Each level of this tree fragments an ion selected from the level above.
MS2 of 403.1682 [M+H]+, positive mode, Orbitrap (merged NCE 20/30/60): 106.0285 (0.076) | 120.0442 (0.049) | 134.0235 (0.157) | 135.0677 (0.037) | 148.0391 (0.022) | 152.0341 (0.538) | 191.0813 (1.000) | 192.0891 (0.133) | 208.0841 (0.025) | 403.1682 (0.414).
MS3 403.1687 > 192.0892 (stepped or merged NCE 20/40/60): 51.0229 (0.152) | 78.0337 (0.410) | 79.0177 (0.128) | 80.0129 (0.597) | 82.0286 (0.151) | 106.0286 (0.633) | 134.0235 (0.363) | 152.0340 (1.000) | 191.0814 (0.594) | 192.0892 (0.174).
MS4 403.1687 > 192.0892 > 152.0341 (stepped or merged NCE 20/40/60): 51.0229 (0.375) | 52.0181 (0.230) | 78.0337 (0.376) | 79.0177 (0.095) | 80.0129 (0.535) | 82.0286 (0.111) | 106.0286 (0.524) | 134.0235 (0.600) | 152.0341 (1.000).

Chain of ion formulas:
C21H27N2O4S+ -(C11H15O2S)-> C10H12N2O2+
Q: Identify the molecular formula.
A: C21H26N2O4S
Q: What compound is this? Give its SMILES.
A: CN1CCOc2ccc(NS(=O)(=O)c3c(C)c(C)c(C)c(C)c3C)cc2C1=O
